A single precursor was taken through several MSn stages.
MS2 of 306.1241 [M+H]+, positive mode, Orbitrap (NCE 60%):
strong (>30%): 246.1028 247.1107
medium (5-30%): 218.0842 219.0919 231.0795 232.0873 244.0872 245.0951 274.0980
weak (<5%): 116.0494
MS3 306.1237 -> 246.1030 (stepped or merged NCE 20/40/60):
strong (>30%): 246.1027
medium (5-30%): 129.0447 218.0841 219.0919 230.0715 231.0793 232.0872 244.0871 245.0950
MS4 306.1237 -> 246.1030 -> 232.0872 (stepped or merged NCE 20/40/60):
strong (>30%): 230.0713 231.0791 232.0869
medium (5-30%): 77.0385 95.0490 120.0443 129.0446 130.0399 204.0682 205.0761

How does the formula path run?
C18H16N3O2+ -(C2H4O2)-> C16H12N3+ -(CH2)-> C15H10N3+
{"formula": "C18H15N3O2", "smiles": "COC(=O)c1c(-c2ccccc2)nc2n(C)c3ccccc3n12"}
